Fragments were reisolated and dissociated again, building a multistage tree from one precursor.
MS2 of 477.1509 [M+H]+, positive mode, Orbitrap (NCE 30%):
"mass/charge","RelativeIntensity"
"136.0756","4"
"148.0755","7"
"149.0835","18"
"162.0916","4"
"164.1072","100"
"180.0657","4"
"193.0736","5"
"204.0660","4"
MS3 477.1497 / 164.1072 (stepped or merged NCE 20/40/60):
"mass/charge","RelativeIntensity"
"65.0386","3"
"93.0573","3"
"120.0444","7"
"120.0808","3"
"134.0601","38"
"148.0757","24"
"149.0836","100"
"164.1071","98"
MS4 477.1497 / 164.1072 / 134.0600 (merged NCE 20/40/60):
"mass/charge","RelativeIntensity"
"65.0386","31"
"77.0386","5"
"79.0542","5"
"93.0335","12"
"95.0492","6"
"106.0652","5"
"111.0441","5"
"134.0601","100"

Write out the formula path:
C22H25N2O10+, minus C12H11NO9 gives C10H14NO+, minus C2H6 gives C8H8NO+
Formula	C22H24N2O10
Smiles	O=C(O)CN(CC(=O)O)c1ccccc1OCCOc1ccccc1N(CC(=O)O)CC(=O)O
Name	BAPTA
